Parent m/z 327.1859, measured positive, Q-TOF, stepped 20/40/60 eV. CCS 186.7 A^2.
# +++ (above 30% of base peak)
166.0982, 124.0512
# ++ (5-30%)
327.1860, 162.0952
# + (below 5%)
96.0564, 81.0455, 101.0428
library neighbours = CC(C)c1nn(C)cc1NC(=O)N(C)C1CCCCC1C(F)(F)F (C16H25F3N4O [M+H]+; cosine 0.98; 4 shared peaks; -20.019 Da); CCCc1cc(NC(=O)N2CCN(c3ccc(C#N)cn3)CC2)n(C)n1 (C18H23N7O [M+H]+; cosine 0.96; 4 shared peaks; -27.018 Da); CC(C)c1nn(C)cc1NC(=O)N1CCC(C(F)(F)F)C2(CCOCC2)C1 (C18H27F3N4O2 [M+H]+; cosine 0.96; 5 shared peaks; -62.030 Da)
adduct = [M+H]+
formula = C15H26N4O2S
precursor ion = C15H27N4O2S+
rdbe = 5
smiles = CC(C)c1nn(C)cc1NC(=O)N(CCO)C1CCSCC1
